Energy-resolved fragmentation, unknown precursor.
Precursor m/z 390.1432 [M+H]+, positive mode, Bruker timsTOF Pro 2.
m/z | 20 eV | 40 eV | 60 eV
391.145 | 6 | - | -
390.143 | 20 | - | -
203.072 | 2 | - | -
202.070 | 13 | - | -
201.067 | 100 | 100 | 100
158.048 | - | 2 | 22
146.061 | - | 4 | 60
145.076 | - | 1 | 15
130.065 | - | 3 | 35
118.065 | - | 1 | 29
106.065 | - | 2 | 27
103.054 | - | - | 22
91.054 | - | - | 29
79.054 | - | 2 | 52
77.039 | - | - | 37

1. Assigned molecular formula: C20H18F3N3O2
2. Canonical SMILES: c1c(C(=O)NC(Cc2ccccc2)C(F)(F)F)[nH]n(-c2ccc(C)cc2)c1=O
3. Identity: 1-(4-methylphenyl)-5-oxo-N-(1,1,1-trifluoro-3-phenylpropan-2-yl)-2,5-dihydro-1H-pyrazole-3-carboxamide
